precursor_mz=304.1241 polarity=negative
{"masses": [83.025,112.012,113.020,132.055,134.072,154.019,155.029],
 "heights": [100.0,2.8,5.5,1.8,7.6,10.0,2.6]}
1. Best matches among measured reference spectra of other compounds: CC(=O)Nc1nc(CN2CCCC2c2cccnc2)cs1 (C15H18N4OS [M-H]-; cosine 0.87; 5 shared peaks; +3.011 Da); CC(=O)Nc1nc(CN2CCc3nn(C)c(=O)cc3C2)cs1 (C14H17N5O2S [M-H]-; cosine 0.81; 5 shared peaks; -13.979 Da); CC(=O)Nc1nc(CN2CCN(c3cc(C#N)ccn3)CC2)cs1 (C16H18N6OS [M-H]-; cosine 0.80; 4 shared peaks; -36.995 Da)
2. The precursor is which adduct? [M-H]-
3. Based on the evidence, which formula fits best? C14H19N5OS
4. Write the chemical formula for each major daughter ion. 134.072 C7H8N3-
5. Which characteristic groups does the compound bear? amide, tertiary amine, pyrazole, thiazole
6. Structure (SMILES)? CC(=O)Nc1nc(CN(Cc2cnn(C)c2)C2CC2)cs1
7. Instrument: Bruker timsTOF Pro 2
8. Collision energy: 40 eV
9. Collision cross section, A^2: 172.9
